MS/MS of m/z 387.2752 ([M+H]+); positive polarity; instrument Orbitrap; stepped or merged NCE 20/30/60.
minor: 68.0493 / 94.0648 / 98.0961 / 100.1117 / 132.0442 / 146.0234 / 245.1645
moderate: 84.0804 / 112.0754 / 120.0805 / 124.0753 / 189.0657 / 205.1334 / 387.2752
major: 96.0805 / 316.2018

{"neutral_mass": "386.2682", "precursor_ion": "C22H35N4O2+", "fragments": "316.2018 C18H26N3O2+, 112.0754 C6H10NO+, 96.0805 C6H10N+", "neutral_losses": "C4H9N (pyrrolidine) to 316.2018", "diagnostic_ions": "84.0804 = tetrahydropyridinium (piperidine type)", "formula": "C22H34N4O2", "rdbe": "8", "groups": "amide, tertiary amine, benzene ring, piperidine, pyrrolidine", "smiles": "CCN(CC)C(=O)c1cccc(NC(=O)CN2CCCC(N3CCCC3)C2)c1"}
